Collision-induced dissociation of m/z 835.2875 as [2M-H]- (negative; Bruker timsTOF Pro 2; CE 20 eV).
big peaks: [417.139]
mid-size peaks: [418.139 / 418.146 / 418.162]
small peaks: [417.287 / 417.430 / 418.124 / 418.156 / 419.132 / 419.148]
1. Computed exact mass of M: 418.1463
2. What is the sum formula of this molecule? C23H22N4O2S
